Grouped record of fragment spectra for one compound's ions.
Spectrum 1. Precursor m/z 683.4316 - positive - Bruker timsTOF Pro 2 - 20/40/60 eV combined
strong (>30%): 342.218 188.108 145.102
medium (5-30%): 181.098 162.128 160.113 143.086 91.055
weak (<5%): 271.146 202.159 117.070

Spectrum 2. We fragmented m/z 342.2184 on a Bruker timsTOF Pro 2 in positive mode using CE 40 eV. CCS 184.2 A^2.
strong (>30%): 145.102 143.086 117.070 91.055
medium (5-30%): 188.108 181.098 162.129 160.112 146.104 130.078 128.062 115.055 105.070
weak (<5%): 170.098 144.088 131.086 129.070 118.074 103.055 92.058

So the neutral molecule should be 341.2122 from 683.4316 as [2M+H]+, 341.2111 from 342.2184 as [M+H]+.
Formula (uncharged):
C20H27N3O2
Which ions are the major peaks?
from the [M+H]+ precursor, 162.129 C11H16N+, 145.102 C11H13+, 143.086 C11H11+, 117.070 C9H9+, 91.055 C7H7+
Any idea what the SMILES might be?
O=C(NCC1CC(=O)N(C2CC2)C1)N1CCC(Cc2ccccc2)C1
Structure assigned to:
3-benzyl-N-[(1-cyclopropyl-5-oxopyrrolidin-3-yl)methyl]pyrrolidine-1-carboxamide
